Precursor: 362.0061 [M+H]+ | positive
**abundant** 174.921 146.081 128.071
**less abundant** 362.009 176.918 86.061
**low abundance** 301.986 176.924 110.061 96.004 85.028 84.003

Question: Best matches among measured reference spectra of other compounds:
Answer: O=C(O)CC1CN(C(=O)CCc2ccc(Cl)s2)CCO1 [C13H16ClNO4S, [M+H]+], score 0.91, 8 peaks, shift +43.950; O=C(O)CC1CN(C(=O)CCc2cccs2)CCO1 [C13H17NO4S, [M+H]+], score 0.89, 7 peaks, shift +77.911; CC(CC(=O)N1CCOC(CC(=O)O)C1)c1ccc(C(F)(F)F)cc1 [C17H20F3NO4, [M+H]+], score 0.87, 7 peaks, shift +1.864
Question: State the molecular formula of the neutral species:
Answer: C13H16BrNO4S
Question: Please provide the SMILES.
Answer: O=C(O)CC1CN(C(=O)CCc2cc(Br)cs2)CCO1
Question: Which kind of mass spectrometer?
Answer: Bruker timsTOF Pro 2
Question: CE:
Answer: 20/40/60 eV combined
Question: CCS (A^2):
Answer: 172.3
